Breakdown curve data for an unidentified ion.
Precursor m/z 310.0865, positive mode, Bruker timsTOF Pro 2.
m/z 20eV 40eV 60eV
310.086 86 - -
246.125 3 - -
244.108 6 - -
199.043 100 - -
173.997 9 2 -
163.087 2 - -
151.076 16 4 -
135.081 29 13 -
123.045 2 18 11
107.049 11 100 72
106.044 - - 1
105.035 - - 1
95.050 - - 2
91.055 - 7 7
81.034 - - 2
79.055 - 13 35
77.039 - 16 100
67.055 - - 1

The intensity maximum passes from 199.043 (C9H11O3S+) at low energy to 77.039 (C6H5+) at high energy.
1. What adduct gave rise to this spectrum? [M+H]+
2. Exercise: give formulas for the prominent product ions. 199.043 C9H11O3S+; 135.081 C9H11O+; 107.049 C7H7O+; 79.055 C6H7+; 77.039 C6H5+
3. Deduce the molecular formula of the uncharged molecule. C13H15N3O4S
4. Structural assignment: CCOc1ccc(S(=O)(=O)Nc2ccc(O)nn2)c(C)c1
